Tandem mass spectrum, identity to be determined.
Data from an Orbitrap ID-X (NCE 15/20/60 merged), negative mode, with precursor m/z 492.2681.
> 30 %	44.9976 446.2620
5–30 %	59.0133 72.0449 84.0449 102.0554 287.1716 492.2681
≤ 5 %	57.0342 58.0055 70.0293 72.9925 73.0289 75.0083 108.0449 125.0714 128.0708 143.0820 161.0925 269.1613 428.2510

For [M+HCOO]- the neutral molecule weighs 492.2681 - 44.9982 = 447.2699.
Mass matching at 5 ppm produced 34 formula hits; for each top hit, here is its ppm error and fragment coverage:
C20H41N5O2S2 -0.6 ppm, 100%
C19H37N5O7 +1.3 ppm, 100%
C20H33N9O3 -1.7 ppm, 100%
Candidates C19H37N5O7 and C20H33N9O3 share identical fragment coverage; final call C19H37N5O7 (+1.3 ppm, RDBE 4).
Major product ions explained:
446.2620 C19H36N5O7-, loss of formic acid from the adduct (CH2O2)
287.1716 C12H23N4O4-, loss of C8H15NO5
102.0554 C4H8NO2-, loss of C16H30N4O7
84.0449 C4H6NO-, loss of C16H32N4O8
72.0449 C3H6NO-, loss of C17H32N4O8
59.0133 C2H3O2-, loss of C18H35N5O7; acetate or sugar cross-ring ion
44.9976 CHO2-, loss of C19H37N5O7
Biosynthetic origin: Carbohydrates; Polyols
Compound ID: sisomicin; molecular formula C19H37N5O7; SMILES CNC1C(O)C(OC2C(N)CC(N)C(OC3OC(CN)=CCC3N)C2O)OCC1(C)O
